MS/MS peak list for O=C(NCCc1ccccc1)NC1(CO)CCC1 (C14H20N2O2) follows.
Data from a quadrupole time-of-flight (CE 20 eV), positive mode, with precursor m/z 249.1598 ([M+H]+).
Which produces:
249.1603 : 4 <C14H21N2O2+> / 165.1027 : 4 <C9H13N2O+> / 122.0968 : 3 <C8H12N+> / 105.0705 : 5 <C8H9+> / 102.0917 : 100 <C5H12NO+> / 85.0654 : 6 <C5H9O+> / 84.0815 : 13 <C5H10N+> / 67.0550 : 9 <C5H7+>
